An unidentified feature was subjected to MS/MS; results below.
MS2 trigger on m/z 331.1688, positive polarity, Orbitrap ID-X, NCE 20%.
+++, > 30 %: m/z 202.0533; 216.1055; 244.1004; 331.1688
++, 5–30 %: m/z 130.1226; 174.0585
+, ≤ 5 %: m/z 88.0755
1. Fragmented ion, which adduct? [M+H]+
2. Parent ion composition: C15H27N2O4S+
3. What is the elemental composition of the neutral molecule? C15H26N2O4S
4. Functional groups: amide, methoxy, thioether, piperidine, morpholine
5. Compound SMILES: COC1CN(C(=O)CSCC(=O)N2CCOCC2)CCC1C
